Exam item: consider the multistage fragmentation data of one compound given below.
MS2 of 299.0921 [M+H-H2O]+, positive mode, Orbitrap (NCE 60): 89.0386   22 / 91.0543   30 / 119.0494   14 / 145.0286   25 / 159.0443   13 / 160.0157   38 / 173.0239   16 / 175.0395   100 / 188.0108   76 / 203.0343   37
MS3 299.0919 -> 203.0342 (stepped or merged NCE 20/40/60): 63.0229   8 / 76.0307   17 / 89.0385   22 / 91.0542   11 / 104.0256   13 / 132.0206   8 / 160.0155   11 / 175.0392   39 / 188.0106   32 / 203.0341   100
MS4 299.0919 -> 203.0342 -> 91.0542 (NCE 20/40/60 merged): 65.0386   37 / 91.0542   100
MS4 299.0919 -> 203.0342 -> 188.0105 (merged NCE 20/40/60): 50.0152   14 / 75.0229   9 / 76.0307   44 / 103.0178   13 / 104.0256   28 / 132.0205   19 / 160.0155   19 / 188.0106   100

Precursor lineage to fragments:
C17H15O5+ -(C6H8O)-> C11H7O4+ -(CH3)-> C10H4O4+
formula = C17H16O6
np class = Shikimates and Phenylpropanoids / Coumarins
smiles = C=C(C)C(O)COc1c2ccoc2c(OC)c2oc(=O)ccc12
name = Apaensin
reported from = Angelica dahurica
